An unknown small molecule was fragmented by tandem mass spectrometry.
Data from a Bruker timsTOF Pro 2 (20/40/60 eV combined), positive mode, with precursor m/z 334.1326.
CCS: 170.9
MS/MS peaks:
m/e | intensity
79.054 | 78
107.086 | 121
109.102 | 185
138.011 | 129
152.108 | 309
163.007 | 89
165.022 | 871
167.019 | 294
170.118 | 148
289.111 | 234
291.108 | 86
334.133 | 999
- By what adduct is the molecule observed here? [M+H]+
- Which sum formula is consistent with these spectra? C17H20ClN3O2
- Name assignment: (2R,5S)-5-[1-(4-chloro-2-cyanophenyl)piperidin-4-yl]oxolane-2-carboxamide
- Enter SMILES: N#Cc1cc(Cl)ccc1N1CCC(C2CCC(C(N)=O)O2)CC1
